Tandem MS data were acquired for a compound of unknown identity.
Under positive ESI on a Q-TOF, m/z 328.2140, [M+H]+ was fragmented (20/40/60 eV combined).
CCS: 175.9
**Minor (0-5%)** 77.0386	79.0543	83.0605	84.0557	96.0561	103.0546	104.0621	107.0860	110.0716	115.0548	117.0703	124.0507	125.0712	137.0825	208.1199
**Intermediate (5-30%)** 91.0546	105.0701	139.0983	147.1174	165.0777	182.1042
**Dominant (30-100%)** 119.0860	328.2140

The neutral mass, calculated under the [M+H]+ assumption, is 328.2140 - 1.0073 = 327.2067 Da.
Filtering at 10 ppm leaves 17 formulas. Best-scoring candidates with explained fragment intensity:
C15H26FN5O2 -1.0 ppm, 99%
C18H25N5O +2.5 ppm, 100%
C18H33NS2 +3.9 ppm, 83%
C15H29N5OS -7.8 ppm, 99%
Formula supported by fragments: C18H25N5O, +2.5 ppm, RDBE 9.
My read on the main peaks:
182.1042 C7H12N5O+, loss of C11H14
165.0777 C7H9N4O+, loss of C11H17N
147.1174 C11H15+, loss of C7H11N5O
139.0983 C6H11N4+, loss of C12H15NO
119.0860 C9H11+, loss of C9H15N5O
105.0701 C8H9+, loss of C10H17N5O
91.0546 C7H7+, loss of C11H19N5O; benzyl/tropylium
Which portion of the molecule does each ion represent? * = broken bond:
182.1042 *NC(=O)N1CCn2nc(C)nc2C1
165.0777 *C(=O)N1CCn2nc(C)nc2C1
147.1174 *C(C)Cc1cc(C)cc(C)c1
139.0983 *N1CCn2nc(C)nc2C1
Compound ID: N-[1-(3,5-dimethylphenyl)propan-2-yl]-2-methyl-5H,6H,7H,8H-[1,2,4]triazolo[1,5-a]pyrazine-7-carboxamide; molecular formula C18H25N5O; SMILES Cc1cc(C)cc(CC(C)NC(=O)N2CCn3nc(C)nc3C2)c1
